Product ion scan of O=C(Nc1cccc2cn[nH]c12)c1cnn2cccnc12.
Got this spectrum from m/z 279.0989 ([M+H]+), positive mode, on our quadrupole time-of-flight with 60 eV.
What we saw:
Tall [over 30%]:
91.0295, 118.0401 [C6H4N3+], 146.0353 [C7H4N3O+]
Medium [5 to 30%]:
64.0189, 79.0298, 90.0349, 156.0565, 180.0563, 234.0765
Short [up to 5%]:
81.0463, 119.0482, 129.0441, 153.0452, 154.0403, 181.0525, 207.0661
CCS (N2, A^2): 158.4
